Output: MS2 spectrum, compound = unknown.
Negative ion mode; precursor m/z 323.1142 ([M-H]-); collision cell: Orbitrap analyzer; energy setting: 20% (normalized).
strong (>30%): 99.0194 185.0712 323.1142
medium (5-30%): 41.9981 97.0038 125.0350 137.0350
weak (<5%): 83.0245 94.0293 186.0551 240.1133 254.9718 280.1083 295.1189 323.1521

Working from [M-H]-: M = 323.1142 + 1.0073 = 324.1215 Da.
Considering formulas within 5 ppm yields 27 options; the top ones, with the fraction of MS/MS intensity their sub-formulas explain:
C9H20N6O5S -0.3 ppm, 99%
C11H17N8O2P +0.8 ppm, 99%
C17H16N4O3 -2.4 ppm, 99%
C9H18ClFN8O2 -3.2 ppm, 99%
C10H22ClN6O2P -4.8 ppm, 99%
Tie-break: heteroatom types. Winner C17H16N4O3 (-2.4 ppm, RDBE 12); runner-up C9H20N6O5S needs more element kinds.
Proposed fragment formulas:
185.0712 C11H9N2O-, loss of C6H6N2O2
137.0350 C6H5N2O2-, loss of C11H10N2O
125.0350 C5H5N2O2-, loss of C12H10N2O
99.0194 C3H3N2O2-, loss of C14H12N2O
41.9981 CNO-, loss of C16H15N3O2; cyanate
Substructures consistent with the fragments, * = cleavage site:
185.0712 *N(*)C(=O)c1ccc(-n2cccc2)cc1
137.0350 *CC(C*)N1C(=O)CNC1=O
99.0194 *N1C(=O)CNC1=O
We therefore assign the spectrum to O=C(c1ccc(-n2cccc2)cc1)N1CC(N2C(=O)CNC2=O)C1, a compound of formula C17H16N4O3.
